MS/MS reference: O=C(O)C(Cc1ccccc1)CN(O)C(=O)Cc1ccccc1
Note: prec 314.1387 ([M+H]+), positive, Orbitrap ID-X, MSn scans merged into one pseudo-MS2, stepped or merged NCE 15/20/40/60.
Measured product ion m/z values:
{{46.0287, 88}|{51.0229, 44}|{65.0385, 305}|{91.0541, 1000}|{95.0490, 61}|{105.0697, 316}|{115.0541, 77}|{117.0572, 54}|{117.0697, 203}|{132.0807, 160}|{133.0647, 239}|{145.0648, 156}|{178.0864, 343}|{196.0971, 268}|{296.1286, 114}|{314.1391, 44}}
